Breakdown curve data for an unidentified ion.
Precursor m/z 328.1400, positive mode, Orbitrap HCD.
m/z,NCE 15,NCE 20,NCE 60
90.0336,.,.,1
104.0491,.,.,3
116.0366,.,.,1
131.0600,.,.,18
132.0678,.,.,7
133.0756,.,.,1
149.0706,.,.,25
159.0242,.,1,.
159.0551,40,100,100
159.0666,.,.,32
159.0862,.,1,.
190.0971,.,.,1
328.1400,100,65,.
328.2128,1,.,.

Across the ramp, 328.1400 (C16H18N5O3+) is the base peak at the low end and 159.0551 (C9H7N2O+) at the high end.
Which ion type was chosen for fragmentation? [M+H]+
Which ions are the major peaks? 159.0551 C9H7N2O+, 131.0600 C8H7N2+
Neutral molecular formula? C16H17N5O3
Assigned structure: c1nc2cc(C(=O)N3CCC4(C3)NC(=O)N(C)C4=O)ccc2n1C
